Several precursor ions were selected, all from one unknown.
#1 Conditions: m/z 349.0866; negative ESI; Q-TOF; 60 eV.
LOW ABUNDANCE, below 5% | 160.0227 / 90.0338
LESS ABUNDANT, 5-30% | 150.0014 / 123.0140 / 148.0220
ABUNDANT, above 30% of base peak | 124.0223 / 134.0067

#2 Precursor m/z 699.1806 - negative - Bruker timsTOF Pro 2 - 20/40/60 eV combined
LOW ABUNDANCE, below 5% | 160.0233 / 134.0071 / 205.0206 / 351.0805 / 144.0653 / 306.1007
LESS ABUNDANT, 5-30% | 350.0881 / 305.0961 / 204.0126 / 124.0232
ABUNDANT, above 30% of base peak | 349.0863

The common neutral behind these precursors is 350.0939 from 349.0866 as [M-H]-; 350.0939 from 699.1806 as [2M-H]-.
Identify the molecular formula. C16H18N2O5S. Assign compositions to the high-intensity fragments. from the [M-H]- precursor, 160.0227 C9H6NS-, 150.0014 C7H4NOS-, 148.0220 C8H6NS-, 134.0067 C7H4NS-, 124.0223 C6H6NS-. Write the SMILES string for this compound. O=C(O)CC1CN(C(=O)CC2Sc3ccccc3NC2=O)CCO1. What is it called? 2-{4-[2-(3-oxo-3,4-dihydro-2H-1,4-benzothiazin-2-yl)acetyl]morpholin-2-yl}acetic acid.
